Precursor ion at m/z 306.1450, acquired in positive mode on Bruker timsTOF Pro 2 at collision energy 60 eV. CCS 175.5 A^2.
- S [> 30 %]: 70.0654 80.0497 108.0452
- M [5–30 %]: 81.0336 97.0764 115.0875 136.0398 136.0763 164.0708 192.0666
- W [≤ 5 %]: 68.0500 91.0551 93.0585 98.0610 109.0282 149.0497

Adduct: [M+H]+
Neutral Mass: 305.1376
Precursor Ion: C15H20N3O4+
Fragments: 108.0452 C6H6NO+; 80.0497 C5H6N+; 70.0654 C4H8N+
Formula: C15H19N3O4
Rdbe: 8
Groups: amide, lactam, phenol, benzene ring
Smiles: C1(NC(=O)c2cc(NC(=O)CC)ccc2O)CCCNC1=O
